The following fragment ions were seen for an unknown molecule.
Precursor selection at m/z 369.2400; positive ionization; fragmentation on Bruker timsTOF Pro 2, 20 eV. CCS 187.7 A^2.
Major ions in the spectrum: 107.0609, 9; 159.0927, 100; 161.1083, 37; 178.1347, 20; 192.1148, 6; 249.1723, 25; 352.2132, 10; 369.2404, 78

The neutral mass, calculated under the [M+H]+ assumption, is 369.2400 - 1.0073 = 368.2327 Da.
Tolerance 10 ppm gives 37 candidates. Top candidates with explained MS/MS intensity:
C20H28N6O +0.7 ppm, 95%
C17H29FN6O2 -2.4 ppm, 95%
C18H33N4O2P -3.8 ppm, 95%
C17H32N6OS -8.4 ppm, 95%
Tie-break: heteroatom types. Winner C20H28N6O (+0.7 ppm, RDBE 10); runner-up C17H29FN6O2 needs more element kinds.
Sub-formulas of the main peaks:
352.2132 C20H26N5O+, loss of ammonia (H3N)
249.1723 C13H21N4O+, loss of C7H8N2
192.1148 C10H14N3O+, loss of C10H15N3
178.1347 C10H16N3+, loss of C10H13N3O
161.1083 C10H13N2+, loss of C10H16N4O
159.0927 C10H11N2+, loss of C10H18N4O
107.0609 C6H7N2+, loss of C14H22N4O
Fragment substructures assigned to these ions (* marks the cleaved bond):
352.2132 *C(=O)CCC(NC1CCN(c2ccccn2)CC1)C(*)c1cnn(CC)c1
192.1148 *C1CCC(=O)NC1c1cnn(CC)c1
178.1347 *NC1CCN(c2ccccn2)CC1
161.1083 *C1CCN(c2ccccn2)CC1
Annotated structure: (5R,6S)-6-(1-ethyl-1H-pyrazol-4-yl)-5-{[1-(pyridin-2-yl)piperidin-4-yl]amino}piperidin-2-one (C20H28N6O), N1C(=O)CCC(NC2CCN(c3ccccn3)CC2)C1c1cnn(CC)c1
